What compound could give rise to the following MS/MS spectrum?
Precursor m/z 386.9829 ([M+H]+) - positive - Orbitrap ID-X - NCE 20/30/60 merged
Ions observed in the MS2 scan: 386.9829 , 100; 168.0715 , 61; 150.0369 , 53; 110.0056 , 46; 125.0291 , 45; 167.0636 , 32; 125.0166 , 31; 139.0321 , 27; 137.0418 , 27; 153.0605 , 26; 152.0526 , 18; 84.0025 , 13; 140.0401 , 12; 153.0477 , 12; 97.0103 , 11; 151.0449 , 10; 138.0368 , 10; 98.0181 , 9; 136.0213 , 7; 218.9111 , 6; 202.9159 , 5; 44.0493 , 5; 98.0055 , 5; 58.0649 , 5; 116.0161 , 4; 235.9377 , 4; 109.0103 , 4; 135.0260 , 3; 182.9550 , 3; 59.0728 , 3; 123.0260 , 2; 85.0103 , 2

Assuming [M+H]+, subtracting the adduct gives 386.9829 - 1.0073 = 385.9756 Da for the neutral.
Allowing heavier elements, C14H15BrN2O2S2 fits at -0.5 ppm (RDBE 8).
Fragments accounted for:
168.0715 C8H12N2S+, loss of C6H4BrO2S
167.0636 C8H11N2S+, loss of C6H5BrO2S
153.0605 C8H11NS+, loss of C6H5BrNO2S
150.0369 C8H8NS+, loss of C6H8BrNO2S
137.0418 C8H9S+, loss of C6H7BrN2O2S
125.0166 C5H5N2S+, loss of C9H11BrO2S
110.0056 C5H4NS+, loss of C9H12BrNO2S
Correct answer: CC(C)C(=NNS(=O)(=O)c1ccc(Br)cc1)c1cccs1 with formula C14H15BrN2O2S2
